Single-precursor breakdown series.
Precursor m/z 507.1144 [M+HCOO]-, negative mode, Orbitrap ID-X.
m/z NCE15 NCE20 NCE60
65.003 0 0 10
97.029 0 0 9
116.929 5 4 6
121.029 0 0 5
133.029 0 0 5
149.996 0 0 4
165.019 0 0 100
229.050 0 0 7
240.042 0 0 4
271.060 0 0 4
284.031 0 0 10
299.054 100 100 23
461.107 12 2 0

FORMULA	C22H22O11
CLASS	Phenylpropanoids and polyketides > Isoflavonoids > O-methylated isoflavonoids
SMILES	COc1cc(O)c2c(=O)c(-c3ccc(O)cc3OC3OC(CO)C(O)C(O)C3O)coc2c1
